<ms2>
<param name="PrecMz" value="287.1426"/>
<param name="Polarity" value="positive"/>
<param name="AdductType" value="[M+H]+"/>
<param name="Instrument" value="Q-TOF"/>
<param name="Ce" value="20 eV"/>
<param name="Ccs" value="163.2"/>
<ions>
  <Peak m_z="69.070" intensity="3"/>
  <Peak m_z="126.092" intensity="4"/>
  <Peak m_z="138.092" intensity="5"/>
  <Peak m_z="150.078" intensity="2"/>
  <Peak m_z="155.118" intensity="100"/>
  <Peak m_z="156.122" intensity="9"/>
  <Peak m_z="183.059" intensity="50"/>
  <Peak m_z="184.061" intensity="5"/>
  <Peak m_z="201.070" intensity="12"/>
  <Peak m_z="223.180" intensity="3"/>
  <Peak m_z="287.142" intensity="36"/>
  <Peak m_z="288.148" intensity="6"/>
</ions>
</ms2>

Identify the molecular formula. C13H22N2O3S. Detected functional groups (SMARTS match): lactam, sulfonamide, pyrrolidine. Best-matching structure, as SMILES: O=C1CCCN1C1CCN(S(=O)(=O)CC2CCC2)C1.
